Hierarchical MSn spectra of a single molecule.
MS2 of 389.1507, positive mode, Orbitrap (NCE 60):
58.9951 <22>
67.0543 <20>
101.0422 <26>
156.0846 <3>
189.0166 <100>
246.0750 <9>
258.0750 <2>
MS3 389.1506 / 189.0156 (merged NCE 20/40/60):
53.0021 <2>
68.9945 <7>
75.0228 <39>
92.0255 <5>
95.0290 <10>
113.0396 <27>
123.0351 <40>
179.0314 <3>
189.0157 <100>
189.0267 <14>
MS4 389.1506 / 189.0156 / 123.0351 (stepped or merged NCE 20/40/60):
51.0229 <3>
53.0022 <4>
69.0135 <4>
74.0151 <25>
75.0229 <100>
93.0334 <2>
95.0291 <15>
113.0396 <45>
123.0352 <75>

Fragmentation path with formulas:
C18H24F3N2O2S+, minus C10H20N2S gives C8H4F3O2+
adduct	[M+H]+
formula	C18H23F3N2O2S
smiles	O=C(c1ccc(OC(F)(F)F)cc1)N1CCCN(C2CCSCC2)CC1
